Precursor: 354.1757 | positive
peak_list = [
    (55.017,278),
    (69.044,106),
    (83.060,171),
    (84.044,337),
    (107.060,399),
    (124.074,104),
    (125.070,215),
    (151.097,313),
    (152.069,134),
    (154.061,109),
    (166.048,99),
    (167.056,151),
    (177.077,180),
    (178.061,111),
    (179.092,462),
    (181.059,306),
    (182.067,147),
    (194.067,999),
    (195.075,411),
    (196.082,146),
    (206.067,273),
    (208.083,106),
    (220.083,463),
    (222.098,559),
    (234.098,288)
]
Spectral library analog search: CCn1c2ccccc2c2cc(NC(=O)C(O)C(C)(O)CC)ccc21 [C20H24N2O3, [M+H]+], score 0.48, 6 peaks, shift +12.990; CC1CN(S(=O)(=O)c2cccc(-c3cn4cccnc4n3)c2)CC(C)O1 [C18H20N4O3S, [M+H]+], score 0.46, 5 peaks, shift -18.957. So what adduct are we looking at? [M+H]+. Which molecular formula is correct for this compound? C15H23N5O5. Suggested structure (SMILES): C=CCOCC(O)Cn1c(NCC(C)O)nc2c1c(=O)[nH]c(=O)n2C. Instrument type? Orbitrap ID-X. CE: 60% (normalized).
